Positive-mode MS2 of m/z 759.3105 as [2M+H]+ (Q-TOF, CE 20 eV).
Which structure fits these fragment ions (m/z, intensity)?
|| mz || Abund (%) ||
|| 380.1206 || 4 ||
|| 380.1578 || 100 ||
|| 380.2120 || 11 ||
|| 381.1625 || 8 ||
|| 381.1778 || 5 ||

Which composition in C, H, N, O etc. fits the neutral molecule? C19H20F3N3O2
